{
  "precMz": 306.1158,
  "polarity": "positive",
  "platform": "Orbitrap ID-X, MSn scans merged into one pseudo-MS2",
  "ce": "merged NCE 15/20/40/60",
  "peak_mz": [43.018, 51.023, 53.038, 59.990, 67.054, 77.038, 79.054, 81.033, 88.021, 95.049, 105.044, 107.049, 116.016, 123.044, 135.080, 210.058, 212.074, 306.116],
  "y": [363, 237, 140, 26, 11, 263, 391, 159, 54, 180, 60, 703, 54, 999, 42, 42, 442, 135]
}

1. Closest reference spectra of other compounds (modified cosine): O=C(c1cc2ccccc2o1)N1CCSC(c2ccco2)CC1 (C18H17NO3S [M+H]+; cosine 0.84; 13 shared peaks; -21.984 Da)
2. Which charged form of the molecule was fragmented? [M+H]+
3. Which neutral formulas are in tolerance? C16H19NO3S (-0.1 ppm), C17H12FN5 (+2.8 ppm), C10H22Cl2FN3O2 (+4.0 ppm), C9H22ClFN3O3P (+4.6 ppm); 21 CHNOPSFCl formulas within 5 ppm
4. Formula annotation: C16H19NO3S
5. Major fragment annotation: 212.074 C10H14NO2S+, 123.044 C7H7O2+, 107.049 C7H7O+
6. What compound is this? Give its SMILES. Cc1cc(C(=O)N2CCSC(c3ccco3)CC2)c(C)o1
